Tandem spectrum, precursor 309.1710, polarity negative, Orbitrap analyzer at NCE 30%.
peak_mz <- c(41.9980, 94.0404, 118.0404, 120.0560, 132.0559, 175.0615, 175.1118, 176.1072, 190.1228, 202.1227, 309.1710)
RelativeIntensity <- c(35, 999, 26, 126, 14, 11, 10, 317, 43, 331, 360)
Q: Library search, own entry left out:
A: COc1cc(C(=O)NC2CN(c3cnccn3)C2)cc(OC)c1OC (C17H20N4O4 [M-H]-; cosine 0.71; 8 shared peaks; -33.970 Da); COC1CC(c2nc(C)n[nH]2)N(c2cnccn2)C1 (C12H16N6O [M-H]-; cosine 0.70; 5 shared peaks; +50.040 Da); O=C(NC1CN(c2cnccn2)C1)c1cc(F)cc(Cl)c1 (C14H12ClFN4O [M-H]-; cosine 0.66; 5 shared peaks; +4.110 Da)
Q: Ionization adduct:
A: [M-H]-
Q: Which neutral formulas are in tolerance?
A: C13H22F4N4 (+0.7 ppm), C10H26N6O3S (-1.4 ppm), C11H19FN10 (+1.5 ppm), C8H20F2N10O (-2.2 ppm), C18H22N4O (-3.5 ppm); 12 CHNOPSFCl formulas within 5 ppm
Q: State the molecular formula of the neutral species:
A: C18H22N4O
Q: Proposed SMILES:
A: CC(C)(C)c1ccc(C(=O)N2CC(Nc3ccncn3)C2)cc1
Q: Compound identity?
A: N-[1-(4-tert-butylbenzoyl)azetidin-3-yl]pyrimidin-4-amine
